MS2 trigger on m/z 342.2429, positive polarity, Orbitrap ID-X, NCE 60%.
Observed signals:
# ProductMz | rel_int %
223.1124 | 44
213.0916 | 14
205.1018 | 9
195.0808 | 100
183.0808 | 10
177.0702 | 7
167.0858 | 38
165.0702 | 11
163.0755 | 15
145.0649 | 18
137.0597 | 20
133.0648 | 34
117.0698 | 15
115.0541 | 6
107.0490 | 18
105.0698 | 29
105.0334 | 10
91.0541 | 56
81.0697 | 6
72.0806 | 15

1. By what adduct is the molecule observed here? [M+H]+
2. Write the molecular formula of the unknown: C22H31NO2
3. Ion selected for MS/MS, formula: C22H32NO2+
4. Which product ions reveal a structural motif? 107.0490 = hydroxybenzyl; 91.0541 = benzyl/tropylium
5. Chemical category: Diphenylmethanes
6. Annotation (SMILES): CC(C)N(CCC(c1ccccc1)c1cc(CO)ccc1O)C(C)C
7. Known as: Desfesoterodine
